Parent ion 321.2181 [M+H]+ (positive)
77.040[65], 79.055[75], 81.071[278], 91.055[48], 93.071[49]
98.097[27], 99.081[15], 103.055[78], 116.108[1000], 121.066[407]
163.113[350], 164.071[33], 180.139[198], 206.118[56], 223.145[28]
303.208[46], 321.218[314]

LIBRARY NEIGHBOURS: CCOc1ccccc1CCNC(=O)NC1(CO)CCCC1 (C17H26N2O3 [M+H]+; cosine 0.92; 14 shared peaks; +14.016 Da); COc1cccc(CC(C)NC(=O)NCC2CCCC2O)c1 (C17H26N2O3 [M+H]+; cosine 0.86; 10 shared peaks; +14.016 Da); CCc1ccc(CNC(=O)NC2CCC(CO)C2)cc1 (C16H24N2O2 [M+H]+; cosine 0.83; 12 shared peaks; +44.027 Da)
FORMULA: C18H28N2O3
SMILES: CC(C)Oc1ccc(CCNC(=O)NC2CCC(CO)C2)cc1
INSTRUMENT: Bruker timsTOF Pro 2
COLLISION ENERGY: 20/40/60 eV combined
CCS: 180.7
